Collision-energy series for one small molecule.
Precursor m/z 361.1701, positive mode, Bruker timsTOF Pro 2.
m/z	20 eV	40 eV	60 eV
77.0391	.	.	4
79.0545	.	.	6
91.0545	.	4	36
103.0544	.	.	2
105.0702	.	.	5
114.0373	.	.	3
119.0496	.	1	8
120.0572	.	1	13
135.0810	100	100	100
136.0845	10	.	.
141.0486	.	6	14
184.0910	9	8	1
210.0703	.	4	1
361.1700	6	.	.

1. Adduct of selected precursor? [M+H]+
2. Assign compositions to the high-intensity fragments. 141.0486 C6H9N2S+, 135.0810 C9H11O+, 120.0572 C6H6N3+, 91.0545 C7H7+
3. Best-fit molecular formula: C18H24N4O2S
4. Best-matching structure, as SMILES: COc1ccc(CNC(=O)N2CCN(c3nc(C)cs3)CC2)cc1C
